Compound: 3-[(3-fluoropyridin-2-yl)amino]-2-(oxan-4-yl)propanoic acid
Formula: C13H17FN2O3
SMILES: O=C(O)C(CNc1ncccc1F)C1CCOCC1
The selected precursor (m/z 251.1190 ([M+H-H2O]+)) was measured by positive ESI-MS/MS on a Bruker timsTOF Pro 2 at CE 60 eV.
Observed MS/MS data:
- s (over 30%): 76.0179, 96.0241
- m (5 to 30%): 98.0407, 105.0473, 125.0492
- w (up to 5%): 78.0332, 92.0572, 105.0433
Collision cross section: 150.8
